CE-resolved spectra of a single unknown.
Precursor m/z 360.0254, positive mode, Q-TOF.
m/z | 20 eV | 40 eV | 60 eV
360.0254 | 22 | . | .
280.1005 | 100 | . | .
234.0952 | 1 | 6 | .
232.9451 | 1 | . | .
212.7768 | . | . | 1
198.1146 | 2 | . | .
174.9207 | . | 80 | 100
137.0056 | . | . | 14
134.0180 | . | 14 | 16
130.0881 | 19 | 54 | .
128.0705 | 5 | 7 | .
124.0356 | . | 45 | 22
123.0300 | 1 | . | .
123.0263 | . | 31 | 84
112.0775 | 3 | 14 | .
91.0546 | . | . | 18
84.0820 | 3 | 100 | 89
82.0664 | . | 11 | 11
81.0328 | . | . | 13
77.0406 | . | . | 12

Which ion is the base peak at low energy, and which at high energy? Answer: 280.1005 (C14H18NO3S+) and 174.9207 (C5H4BrS+), respectively.
1. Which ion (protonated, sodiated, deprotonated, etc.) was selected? [M+H]+
2. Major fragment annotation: 280.1005 C14H18NO3S+, 174.9207 C5H4BrS+, 134.0180 C8H6S+, 130.0881 C6H12NO2+, 124.0356 C7H8S+, 123.0263 C7H7S+, 112.0775 C6H10NO+, 84.0820 C5H10N+
3. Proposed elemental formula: C14H18BrNO3S
4. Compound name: 1-[4-(5-bromothiophen-2-yl)butanoyl]-3-methylpyrrolidine-3-carboxylic acid
5. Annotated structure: CC1(C(=O)O)CCN(C(=O)CCCc2ccc(Br)s2)C1
